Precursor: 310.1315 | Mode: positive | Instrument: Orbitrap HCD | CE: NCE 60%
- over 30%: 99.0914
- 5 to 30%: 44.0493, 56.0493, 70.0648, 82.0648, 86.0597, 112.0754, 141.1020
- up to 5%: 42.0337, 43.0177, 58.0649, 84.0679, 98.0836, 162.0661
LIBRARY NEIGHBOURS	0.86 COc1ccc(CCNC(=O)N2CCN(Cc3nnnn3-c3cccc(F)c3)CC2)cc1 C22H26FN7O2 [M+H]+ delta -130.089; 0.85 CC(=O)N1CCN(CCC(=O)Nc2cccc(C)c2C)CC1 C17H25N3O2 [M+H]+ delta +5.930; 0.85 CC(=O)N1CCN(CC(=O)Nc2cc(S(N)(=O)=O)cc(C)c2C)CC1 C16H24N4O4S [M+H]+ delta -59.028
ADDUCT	[M+H]+
NEUTRAL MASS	309.1244
FORMULA	C15H20ClN3O2
FRAGMENTS	141.1020 C7H13N2O+, 112.0754 C6H10NO+, 99.0914 C5H11N2+, 86.0597 C4H8NO+, 82.0648 C5H8N+, 70.0648 C4H8N+, 56.0493 C3H6N+, 44.0493 C2H6N+
SMILES	CC(=O)N1CCN(CC(=O)Nc2cc(Cl)ccc2C)CC1
